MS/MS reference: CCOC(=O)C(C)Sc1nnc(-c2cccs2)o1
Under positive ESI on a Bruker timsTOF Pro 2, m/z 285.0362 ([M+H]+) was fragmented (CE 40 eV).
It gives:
m/z | 110.991 | 108.999 | 123.002 | 110.006 | 150.997 | 114.968 | 184.985 | 95.991 | 102.001 | 126.968 | 141.979 | 82.996
int | 100 | 31 | 17 | 12 | 10 | 5 | 3 | 3 | 3 | 2 | 2 | 2
Ion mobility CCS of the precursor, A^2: 160.3
